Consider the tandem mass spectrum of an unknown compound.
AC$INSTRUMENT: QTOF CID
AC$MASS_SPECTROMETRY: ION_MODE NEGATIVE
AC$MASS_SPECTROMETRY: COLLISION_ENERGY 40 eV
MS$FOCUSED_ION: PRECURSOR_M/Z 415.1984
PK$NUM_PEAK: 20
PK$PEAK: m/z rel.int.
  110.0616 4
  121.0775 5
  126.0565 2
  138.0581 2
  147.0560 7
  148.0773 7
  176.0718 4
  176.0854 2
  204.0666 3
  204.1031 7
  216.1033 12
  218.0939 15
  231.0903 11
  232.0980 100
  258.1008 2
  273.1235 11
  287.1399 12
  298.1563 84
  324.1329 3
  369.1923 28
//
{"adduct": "[M+HCOO]-", "neutral_mass": "370.2005", "precursor_ion": "C21H27N4O5-", "fragments": "369.1923 C20H25N4O3-; 298.1563 C17H20N3O2-; 287.1399 C16H19N2O3-; 232.0980 C13H14NO3-; 218.0939 C11H12N3O2-", "neutral_losses": "CH2O2 (formic acid from the adduct) to 369.1923", "formula": "C20H26N4O3", "rdbe": "10", "groups": "amide, lactam, methoxy, benzene ring, imidazole", "smiles": "CCN1C(=O)CC(C(=O)NCc2cc(C)cc(OC)c2)C1c1nccn1C"}
